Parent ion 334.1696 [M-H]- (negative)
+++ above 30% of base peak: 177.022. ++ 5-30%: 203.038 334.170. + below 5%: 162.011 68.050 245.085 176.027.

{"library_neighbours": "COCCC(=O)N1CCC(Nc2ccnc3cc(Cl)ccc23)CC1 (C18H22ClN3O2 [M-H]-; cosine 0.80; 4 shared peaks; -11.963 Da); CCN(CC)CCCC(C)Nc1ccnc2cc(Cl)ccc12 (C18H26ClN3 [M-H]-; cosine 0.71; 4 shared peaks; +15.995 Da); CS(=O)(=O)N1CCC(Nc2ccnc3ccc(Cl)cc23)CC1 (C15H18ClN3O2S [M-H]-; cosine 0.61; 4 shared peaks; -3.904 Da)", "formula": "C18H26ClN3O", "precursor_ion": "C18H25ClN3O-", "class": "Organoheterocyclic compounds > Quinolines and derivatives > Aminoquinolines and derivatives", "name": "Hydroxychloroquine", "smiles": "N(c1ccnc2cc(Cl)ccc12)C(C)CCCN(CC)CCO", "instrument": "Orbitrap ID-X", "collision_energy": "NCE 45%"}
